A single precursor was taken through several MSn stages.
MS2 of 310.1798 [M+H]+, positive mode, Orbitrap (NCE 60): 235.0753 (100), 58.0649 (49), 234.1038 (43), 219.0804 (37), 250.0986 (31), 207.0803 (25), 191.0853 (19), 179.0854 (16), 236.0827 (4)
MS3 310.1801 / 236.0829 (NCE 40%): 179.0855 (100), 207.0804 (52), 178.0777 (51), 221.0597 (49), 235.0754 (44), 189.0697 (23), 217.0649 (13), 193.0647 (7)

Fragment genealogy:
C20H24NO2+, minus C4H12N gives C16H12O2+
formula	C20H23NO2
class	Alkaloids and derivatives / 6,6a-secoaporphines
np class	Alkaloids > Tyrosine alkaloids
smiles	COc1cc(CCN(C)C)c2ccc3ccccc3c2c1OC
name	Atherosperminine
